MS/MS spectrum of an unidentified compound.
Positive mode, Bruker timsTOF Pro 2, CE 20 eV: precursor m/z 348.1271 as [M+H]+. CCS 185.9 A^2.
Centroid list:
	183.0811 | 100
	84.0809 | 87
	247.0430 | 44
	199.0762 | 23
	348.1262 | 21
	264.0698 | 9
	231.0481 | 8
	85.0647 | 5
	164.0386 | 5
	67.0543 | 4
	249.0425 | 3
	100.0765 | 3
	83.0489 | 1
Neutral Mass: 347.1191
Precursor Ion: C18H22NO4S+
Formula: C18H21NO4S
Rdbe: 9
Groups: methoxy; sulfonamide; benzene ring
Smiles: COc1ccc(-c2ccc(S(=O)(=O)NCC3CCCO3)cc2)cc1
